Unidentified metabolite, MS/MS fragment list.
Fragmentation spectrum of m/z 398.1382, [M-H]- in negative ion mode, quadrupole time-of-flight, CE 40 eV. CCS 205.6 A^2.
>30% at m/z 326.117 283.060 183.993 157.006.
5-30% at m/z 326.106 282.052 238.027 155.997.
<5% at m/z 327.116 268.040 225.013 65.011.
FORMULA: C19H26ClNO6
SMILES: COc1cc(C(=O)N(CCC(=O)O)C2CCOCC2)cc(Cl)c1OC(C)C
